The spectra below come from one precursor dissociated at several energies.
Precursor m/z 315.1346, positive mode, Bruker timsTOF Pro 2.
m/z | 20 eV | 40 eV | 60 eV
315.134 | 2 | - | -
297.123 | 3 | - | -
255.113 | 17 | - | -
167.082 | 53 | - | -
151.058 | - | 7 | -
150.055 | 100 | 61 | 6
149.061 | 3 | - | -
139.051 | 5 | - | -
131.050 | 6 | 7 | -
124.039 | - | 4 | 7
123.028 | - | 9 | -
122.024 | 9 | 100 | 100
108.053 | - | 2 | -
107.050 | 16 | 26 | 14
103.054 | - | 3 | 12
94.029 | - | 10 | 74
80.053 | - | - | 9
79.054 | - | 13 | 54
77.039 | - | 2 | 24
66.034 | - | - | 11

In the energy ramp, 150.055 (C8H8NO2+) starts as the base peak and 122.024 (C6H4NO2+) ends as it.
adduct: [M+H]+
fragments: 255.113 C15H15N2O2+; 167.082 C8H11N2O2+; 150.055 C8H8NO2+; 122.024 C6H4NO2+; 107.050 C7H7O+; 103.054 C8H7+; 94.029 C5H4NO+; 79.054 C6H7+
formula: C17H18N2O4
smiles: CCOc1ncccc1C(=O)NC(CC(=O)O)c1ccccc1
name: 3-[(2-ethoxypyridin-3-yl)formamido]-3-phenylpropanoic acid
